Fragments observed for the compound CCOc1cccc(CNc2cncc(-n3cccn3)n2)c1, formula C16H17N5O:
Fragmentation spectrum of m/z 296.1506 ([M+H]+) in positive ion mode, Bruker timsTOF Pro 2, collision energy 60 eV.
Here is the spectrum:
|| mass/charge || intensity ||
|| 198.067 || 0.024 ||
|| 146.061 || 0.027 ||
|| 135.081 || 0.055 ||
|| 134.060 || 0.024 ||
|| 120.056 || 0.031 ||
|| 119.050 || 0.050 ||
|| 118.066 || 0.031 ||
|| 118.041 || 0.026 ||
|| 107.050 || 1.000 ||
|| 91.055 || 0.380 ||
|| 79.055 || 0.226 ||
|| 77.040 || 0.745 ||
CCS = 177.0
